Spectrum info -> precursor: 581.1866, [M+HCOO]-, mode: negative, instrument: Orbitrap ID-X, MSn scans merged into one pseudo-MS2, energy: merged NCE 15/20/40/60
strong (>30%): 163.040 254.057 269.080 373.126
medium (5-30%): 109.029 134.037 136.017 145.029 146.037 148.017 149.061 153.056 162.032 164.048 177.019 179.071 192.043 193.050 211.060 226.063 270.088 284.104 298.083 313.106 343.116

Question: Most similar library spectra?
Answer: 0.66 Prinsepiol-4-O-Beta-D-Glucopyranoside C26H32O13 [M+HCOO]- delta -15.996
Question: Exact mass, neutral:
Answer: 536.1894
Question: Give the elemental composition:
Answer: C26H32O12
Question: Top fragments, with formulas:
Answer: 254.057 C15H10O4-, 211.060 C10H11O5-, 193.050 C10H9O4-, 163.040 C9H7O3-, 162.032 C9H6O3-, 146.037 C9H6O2-, 145.029 C9H5O2-, 134.037 C8H6O2-
Question: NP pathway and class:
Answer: Shikimates and Phenylpropanoids / Lignans
Question: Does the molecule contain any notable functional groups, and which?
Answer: phenol, alcohol, methoxy, glycoside, benzene ring
Question: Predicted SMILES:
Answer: COc1cc(C2OCC3C(c4ccc(OC5OC(CO)C(O)C(O)C5O)c(OC)c4)OCC23O)ccc1O
Question: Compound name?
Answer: 8-Hydroxypinoresinol 4'-glucoside
